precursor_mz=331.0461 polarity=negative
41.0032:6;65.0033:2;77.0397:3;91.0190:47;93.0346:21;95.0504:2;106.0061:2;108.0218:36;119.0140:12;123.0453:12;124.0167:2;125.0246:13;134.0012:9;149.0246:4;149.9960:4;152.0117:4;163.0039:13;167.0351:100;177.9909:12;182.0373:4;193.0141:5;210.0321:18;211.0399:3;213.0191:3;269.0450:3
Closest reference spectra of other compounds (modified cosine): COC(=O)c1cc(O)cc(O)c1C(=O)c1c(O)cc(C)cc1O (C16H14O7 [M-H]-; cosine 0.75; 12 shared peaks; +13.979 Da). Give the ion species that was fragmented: [M-H]-. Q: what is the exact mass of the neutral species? 332.0532. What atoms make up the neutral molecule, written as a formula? C16H12O8. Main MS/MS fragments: 167.0351 C8H7O4-; 108.0218 C6H4O2-; 91.0190 C6H3O-. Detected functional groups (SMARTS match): carboxylic acid, ester, ketone, phenol, methoxy, benzene ring. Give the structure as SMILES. COC(=O)c1cc(O)c(C(=O)c2c(O)cccc2C(=O)O)c(O)c1. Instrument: Orbitrap ID-X. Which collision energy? NCE 60.
